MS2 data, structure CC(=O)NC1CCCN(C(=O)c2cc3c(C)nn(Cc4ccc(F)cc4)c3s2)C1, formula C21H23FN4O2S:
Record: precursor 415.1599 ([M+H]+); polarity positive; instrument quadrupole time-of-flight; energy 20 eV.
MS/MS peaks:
84.081 6 C5H10N+
109.045 16 C7H6F+
125.108 6 C7H13N2+
128.071 3
165.012 2 C7H5N2OS+
169.098 59 C8H13N2O2+
192.118 2
247.071 3 C13H12FN2S+
273.050 99 C14H10FN2OS+
275.047 6
415.160 100 C21H24FN4O2S+
CCS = 202.2
